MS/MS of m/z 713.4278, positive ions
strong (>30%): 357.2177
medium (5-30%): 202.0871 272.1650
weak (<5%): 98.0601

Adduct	[2M+H]+
Neutral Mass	356.2100
Formula	C21H28N2O3
Fragments	357.2177 C21H29N2O3+; 272.1650 C17H22NO2+; 202.0871 C12H12NO2+
Smiles	CC1N(C(=O)c2ccc(CN3CCCC3=O)cc2)CCC12CCOCC2
Instrument	Bruker timsTOF Pro 2
Collision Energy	60 eV
Ccs	266.6
